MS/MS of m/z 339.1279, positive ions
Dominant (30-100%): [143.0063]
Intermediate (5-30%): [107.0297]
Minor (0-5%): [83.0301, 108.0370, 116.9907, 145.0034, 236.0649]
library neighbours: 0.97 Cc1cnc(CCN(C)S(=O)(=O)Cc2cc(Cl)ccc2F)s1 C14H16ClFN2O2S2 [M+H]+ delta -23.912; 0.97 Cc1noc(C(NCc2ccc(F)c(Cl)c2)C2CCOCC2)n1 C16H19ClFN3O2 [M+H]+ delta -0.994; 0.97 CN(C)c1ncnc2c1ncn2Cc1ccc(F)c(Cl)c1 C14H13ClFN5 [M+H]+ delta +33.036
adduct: [M+H]+
formula: C17H20ClFN2O2
fragments: 143.0063 C7H5ClF+, 108.0370 C7H5F+, 107.0297 C7H4F+
smiles: O=C(NC1CC1)C1CC2OCCC2N1Cc1cccc(F)c1Cl
instrument: Bruker timsTOF Pro 2
collision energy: 60 eV
ccs: 172.1
